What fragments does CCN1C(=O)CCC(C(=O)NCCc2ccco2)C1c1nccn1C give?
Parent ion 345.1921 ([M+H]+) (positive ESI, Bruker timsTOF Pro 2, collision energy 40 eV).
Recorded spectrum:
strong (>30%): 126.0917 135.0922 161.0713 163.0869 189.0661
medium (5-30%): 83.0609 95.0496 121.0764 133.0764 138.1030 208.1447 234.1240
CCS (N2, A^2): 181.7
